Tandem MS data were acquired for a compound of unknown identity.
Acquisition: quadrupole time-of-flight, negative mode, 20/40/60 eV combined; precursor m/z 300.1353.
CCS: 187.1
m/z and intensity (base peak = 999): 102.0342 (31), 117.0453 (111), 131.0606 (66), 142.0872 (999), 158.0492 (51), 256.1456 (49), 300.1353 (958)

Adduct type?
[M-H]-
What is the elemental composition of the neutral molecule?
C16H19N3O3
Give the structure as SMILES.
O=C(O)C1CCN(C(=O)Cn2ncc3ccccc32)CC1C
